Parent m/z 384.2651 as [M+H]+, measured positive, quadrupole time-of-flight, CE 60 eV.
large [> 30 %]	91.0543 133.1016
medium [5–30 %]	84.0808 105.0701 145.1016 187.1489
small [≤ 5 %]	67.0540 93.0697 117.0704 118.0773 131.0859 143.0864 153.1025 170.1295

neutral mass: 383.2573
fragments: 145.1016 C11H13+, 133.1016 C10H13+, 105.0701 C8H9+, 91.0543 C7H7+, 84.0808 C5H10N+
formula: C23H33N3O2
smiles: CC(C)c1ccc(C2(C(=O)N3CCCC(N4CCNC4=O)C3)CCCC2)cc1
